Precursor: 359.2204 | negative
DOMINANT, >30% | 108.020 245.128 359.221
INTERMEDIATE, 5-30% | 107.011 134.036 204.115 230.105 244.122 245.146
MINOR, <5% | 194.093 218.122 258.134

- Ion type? [M-H]-
- Exact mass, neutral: 360.2274
- Possible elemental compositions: C18H28N6O2 (+0.8 ppm), C15H29FN6O3 (-2.3 ppm), C13H29ClN10 (+3.2 ppm), C16H27F3N6 (+7.6 ppm), C13H26F2N10 (-9.2 ppm); 29 CHNOPSFCl formulas within 10 ppm
- Which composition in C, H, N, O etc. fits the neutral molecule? C18H28N6O2
- Fragment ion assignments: 244.122 C12H14N5O-; 134.036 C6H4N3O-; 108.020 C4H2N3O-
- Structural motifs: amide; tertiary amine; morpholine; pyrazole
- Top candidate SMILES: O1CCN(CCn2cc(NC(=O)c3cn(C)nc3C(C)(C)C)cn2)CC1
- Instrument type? Bruker timsTOF Pro 2
- Collision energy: 40 eV
- Collision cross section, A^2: 201.9
